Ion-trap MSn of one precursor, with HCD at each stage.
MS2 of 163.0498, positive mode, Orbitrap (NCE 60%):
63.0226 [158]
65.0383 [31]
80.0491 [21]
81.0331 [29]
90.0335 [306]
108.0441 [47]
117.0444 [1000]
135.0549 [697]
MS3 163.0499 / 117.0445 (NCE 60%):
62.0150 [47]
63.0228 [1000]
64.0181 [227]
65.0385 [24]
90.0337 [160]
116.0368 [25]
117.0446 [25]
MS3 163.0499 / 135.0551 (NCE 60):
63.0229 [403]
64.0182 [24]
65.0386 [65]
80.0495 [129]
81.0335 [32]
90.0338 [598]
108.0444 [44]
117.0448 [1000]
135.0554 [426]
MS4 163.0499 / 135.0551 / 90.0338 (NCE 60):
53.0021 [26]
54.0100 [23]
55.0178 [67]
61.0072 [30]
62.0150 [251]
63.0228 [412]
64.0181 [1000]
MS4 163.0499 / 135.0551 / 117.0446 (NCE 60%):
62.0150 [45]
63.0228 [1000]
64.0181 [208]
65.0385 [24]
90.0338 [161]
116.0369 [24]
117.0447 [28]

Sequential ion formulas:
C8H7N2O2+, minus CH2O2 gives C7H5N2+
C8H7N2O2+, minus CO gives C7H7N2O+, minus CH3NO gives C6H4N+
C8H7N2O2+, minus CO gives C7H7N2O+, minus H2O gives C7H5N2+
Q: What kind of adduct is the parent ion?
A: [M+H]+
Q: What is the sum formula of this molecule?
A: C8H6N2O2
Q: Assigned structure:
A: O=C(O)c1ccc2cc[nH]c2n1
Q: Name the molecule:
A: 1H-pyrrolo[2,3-b]pyridine-6-carboxylic acid
